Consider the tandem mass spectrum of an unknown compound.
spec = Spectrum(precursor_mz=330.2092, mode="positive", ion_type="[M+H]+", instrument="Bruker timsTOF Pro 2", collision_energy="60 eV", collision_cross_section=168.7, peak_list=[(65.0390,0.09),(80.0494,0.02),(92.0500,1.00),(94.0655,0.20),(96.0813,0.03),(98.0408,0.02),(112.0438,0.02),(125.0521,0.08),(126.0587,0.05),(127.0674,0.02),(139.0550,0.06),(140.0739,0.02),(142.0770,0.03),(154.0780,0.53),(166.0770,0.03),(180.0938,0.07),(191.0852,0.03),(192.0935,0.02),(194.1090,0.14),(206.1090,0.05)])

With [M+H]+ as the ion type, we get M = 330.2092 - 1.0073 = 329.2019.
Q: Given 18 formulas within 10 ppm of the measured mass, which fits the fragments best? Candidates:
C18H24FN5 +1.1 ppm, 99%
C15H25F2N5O -2.4 ppm, 94%
C13H27N7OS +6.5 ppm, 92%
C20H27NO3 +8.6 ppm, 87%
C15H28FN5S -9.2 ppm, 94%
Result: C18H24FN5 explains the most MS/MS signal at +1.1 ppm, RDBE 9.
Peak-by-peak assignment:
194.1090 C10H13FN3+, loss of C8H12N2
180.0938 C9H11FN3+, loss of C9H14N2
154.0780 C7H9FN3+, loss of C11H16N2
125.0521 C6H6FN2+, loss of C12H19N3
94.0655 C6H8N+, loss of C12H17FN4
92.0500 C6H6N+, loss of C12H19FN4
65.0390 C5H5+, loss of C13H20FN5
Give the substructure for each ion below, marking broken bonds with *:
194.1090 *C1CCN(c2ncnc(CC)c2F)C1
125.0521 *c1ncnc(CC)c1F
94.0655 *Cc1cccnc1
92.0500 *Cc1cccnc1
Which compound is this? {[1-(6-ethyl-5-fluoropyrimidin-4-yl)pyrrolidin-3-yl]methyl}(methyl)[(pyridin-3-yl)methyl]amine, C18H24FN5, SMILES CCc1ncnc(N2CCC(CN(C)Cc3cccnc3)C2)c1F.
